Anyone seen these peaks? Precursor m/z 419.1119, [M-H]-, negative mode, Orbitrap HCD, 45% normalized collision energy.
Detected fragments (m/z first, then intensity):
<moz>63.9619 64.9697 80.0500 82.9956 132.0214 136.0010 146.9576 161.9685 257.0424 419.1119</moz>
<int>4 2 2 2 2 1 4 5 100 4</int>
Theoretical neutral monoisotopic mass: 420.1177
Deduce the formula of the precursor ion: C20H23N2O4S2-
Assignment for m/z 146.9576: C4H3O2S2-
Proposed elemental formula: C20H24N2O4S2
Ring/double-bond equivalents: 10
What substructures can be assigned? amide; sulfonamide; benzene ring; piperidine; pyrrolidine; thiophene
Proposed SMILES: CCOc1ccc(CC(=O)N2CC3CC2CC3NS(=O)(=O)c2cccs2)cc1
